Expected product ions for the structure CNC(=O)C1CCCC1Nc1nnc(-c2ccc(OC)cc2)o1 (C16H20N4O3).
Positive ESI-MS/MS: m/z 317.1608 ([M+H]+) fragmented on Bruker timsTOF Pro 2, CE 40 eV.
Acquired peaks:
67.0544 122 C5H7+
77.0389 94 C6H5+
95.0496 204 C6H7O+
107.0495 103 C7H7O+
133.0526 464 C6H5N4+
135.0447 999
138.0553 39
147.0559 280 C8H7N2O+
149.0715 312 C8H9N2O+
169.0974 41
175.0505 285 C9H7N2O2+
177.0663 312 C9H9N2O2+
192.0769 40 C9H10N3O2+
218.0565 98
243.1134 318 C14H15N2O2+
286.1188 151 C15H16N3O3+
